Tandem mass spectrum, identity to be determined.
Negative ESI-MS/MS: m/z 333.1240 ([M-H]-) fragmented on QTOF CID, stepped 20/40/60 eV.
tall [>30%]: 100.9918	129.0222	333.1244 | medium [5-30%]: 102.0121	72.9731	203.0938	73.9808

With [M-H]- as the ion type, we get M = 333.1240 + 1.0073 = 334.1313.
Mass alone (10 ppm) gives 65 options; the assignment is C15H19ClN6O, error +1.2 ppm, RDBE 9.
Assign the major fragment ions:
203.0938 C10H11N4O-, loss of C5H7ClN2
129.0222 C5H6ClN2-, loss of C10H12N4O
100.9918 C3H2ClN2-, loss of C12H16N4O
Annotated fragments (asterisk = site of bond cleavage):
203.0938 *C(=O)NC1CCCN(c2cccnn2)C1
129.0222 *c1c(Cl)cnn1CC
100.9918 *c1c(Cl)cnn1*
The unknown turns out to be 4-chloro-1-ethyl-N-[1-(pyridazin-3-yl)piperidin-3-yl]-1H-pyrazole-5-carboxamide; its formula is C15H19ClN6O and its SMILES is c1(Cl)cnn(CC)c1C(=O)NC1CCCN(c2cccnn2)C1.
